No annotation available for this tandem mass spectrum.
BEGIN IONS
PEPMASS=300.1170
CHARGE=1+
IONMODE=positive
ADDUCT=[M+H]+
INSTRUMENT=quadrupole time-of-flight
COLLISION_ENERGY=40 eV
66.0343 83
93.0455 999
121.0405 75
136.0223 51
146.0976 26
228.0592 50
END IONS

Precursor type [M+H]+; M(neutral) = 300.1170 - 1.0073 = 299.1097 Da.
At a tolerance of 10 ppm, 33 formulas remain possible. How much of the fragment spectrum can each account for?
C10H16F3N3O4 +1.4 ppm, 100%
C16H17N3OS +1.6 ppm, 100%
C13H15F2N3O3 +5.3 ppm, 100%
C12H17N3O6 -6.7 ppm, 100%
Coverage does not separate C16H17N3OS from C12H17N3O6; the formula is C16H17N3OS (+1.6 ppm, RDBE 10).
Explaining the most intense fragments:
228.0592 C12H10N3S+, loss of C4H8O
136.0223 C7H6NS+, loss of C9H12N2O
121.0405 C6H5N2O+, loss of C10H13NS
93.0455 C5H5N2+, loss of C11H13NOS
Parts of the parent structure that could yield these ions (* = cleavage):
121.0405 *C(=O)c1cnc(C)cn1
93.0455 *c1cnc(C)cn1
Best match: Cc1cnc(C(=O)N2CCC(C)Sc3ccccc32)cn1 [C16H17N3OS]
